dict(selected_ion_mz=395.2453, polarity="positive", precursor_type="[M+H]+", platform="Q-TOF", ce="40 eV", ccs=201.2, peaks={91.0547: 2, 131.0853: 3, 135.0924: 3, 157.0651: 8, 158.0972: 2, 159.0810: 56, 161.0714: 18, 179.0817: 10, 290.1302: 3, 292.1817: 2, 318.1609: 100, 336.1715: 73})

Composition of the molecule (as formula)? C23H30N4O2. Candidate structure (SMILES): C(C)(C)NC(=O)c1cnn2c1CC(CNC(=O)c1ccc3c(c1)CCCC3)CC2.
